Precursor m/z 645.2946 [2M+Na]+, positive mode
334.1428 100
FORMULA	C19H21NO3
INSTRUMENT	Bruker timsTOF Pro 2
COLLISION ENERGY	stepped 20/40/60 eV
CCS	255.9
